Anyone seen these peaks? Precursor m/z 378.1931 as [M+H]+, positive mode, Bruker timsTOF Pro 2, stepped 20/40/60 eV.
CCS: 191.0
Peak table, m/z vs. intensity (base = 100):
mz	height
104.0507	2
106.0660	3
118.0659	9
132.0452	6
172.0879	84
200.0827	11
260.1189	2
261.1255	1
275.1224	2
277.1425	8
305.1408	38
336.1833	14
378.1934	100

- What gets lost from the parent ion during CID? C2H2O (ketene) to 336.1833
- Empirical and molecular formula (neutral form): C21H23N5O2
- Enter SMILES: CC(=O)N(C)Cc1cccc(NC(=O)Cc2nnc(-c3ccccc3)n2C)c1
